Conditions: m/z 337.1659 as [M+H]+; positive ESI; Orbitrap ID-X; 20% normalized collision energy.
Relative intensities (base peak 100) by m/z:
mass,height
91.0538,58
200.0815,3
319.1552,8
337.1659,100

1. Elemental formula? C19H20N4O2
2. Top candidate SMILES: c1cn(Cc2ccccc2)nc1NC(=O)c1noc2c1CCCCC2
3. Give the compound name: N-(1-benzyl-1H-pyrazol-3-yl)-4H,5H,6H,7H,8H-cyclohepta[d][1,2]oxazole-3-carboxamide
